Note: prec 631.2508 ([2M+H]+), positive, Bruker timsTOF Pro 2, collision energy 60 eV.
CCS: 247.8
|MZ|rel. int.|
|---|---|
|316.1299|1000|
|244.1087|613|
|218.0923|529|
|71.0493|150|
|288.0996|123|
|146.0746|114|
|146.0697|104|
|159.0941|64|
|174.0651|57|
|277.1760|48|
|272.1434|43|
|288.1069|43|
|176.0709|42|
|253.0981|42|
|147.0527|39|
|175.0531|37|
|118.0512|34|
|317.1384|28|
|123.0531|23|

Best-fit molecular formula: C16H17N3O4. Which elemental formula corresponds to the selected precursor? C32H35N6O8+. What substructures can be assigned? carbamate; benzene ring. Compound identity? 3-(4-{5-[(2S)-oxolan-2-yl]-1,2,4-oxadiazol-3-yl}phenyl)-1,3-oxazinan-2-one. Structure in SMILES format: O=C1OCCCN1c1ccc(-c2noc(C3CCCO3)n2)cc1.
